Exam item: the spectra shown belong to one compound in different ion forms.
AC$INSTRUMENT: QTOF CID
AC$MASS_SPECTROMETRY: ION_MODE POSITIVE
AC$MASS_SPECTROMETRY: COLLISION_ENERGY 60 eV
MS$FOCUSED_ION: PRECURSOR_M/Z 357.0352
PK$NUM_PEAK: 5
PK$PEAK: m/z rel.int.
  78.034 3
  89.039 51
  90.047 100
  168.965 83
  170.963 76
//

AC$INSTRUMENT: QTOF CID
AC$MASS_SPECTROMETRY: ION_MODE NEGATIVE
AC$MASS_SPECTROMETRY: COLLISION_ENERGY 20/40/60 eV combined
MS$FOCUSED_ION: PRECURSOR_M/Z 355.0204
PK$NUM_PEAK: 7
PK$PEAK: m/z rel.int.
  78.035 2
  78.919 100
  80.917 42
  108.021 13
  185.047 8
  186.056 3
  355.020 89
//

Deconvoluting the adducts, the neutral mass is 356.0279 from 357.0352 as [M+H]+; 356.0277 from 355.0204 as [M-H]-.
Formula	C16H13BrN4O
Fragments	from the [M-H]- precursor, 185.047 C9H5N4O-; 108.021 C4H2N3O-; 78.919 Br-
Name	N-{1-[(2-bromophenyl)methyl]-1H-pyrazol-5-yl}pyridine-3-carboxamide
Smiles	c1ccc(Br)c(Cn2nccc2NC(=O)c2cccnc2)c1
